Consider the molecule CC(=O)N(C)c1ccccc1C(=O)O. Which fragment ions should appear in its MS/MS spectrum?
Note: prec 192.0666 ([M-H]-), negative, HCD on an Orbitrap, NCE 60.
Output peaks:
[41.0029,999] C2HO-;
[92.0501,79] C6H6N-;
[106.0658,787] C7H8N-
